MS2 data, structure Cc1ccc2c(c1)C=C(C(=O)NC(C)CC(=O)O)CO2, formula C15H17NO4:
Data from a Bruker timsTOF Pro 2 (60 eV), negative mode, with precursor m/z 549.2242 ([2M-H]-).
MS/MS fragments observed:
large (above 30% of base peak) | 145.0661 [C10H9O-], 188.0719 [C11H10NO2-], 274.1077 [C15H16NO4-]
medium (5-30%) | 117.0711 [C9H9-]
Collision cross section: 221.0
